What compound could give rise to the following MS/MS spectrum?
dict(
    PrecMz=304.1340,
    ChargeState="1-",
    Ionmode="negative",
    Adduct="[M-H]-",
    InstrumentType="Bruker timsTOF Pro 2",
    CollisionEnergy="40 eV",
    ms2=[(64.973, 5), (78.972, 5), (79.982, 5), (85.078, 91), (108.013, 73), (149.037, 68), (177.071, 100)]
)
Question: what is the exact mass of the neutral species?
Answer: 305.1409
Question: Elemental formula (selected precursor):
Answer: C12H22N3O4S-
Question: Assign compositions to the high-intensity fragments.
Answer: 177.071 C6H13N2O2S-; 149.037 C4H9N2O2S-; 108.013 C2H6NO2S-; 85.078 C4H9N2-; 78.972 HNO2S-
Question: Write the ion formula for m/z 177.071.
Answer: C6H13N2O2S-
Question: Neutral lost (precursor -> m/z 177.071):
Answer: C6H9NO2
Question: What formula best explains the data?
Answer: C12H23N3O4S
Question: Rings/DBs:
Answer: 3
Question: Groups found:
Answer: sulfonamide; urea; piperazine
Question: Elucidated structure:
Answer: CCS(=O)(=O)N1CCN(C(=O)NC2CCOCC2)CC1
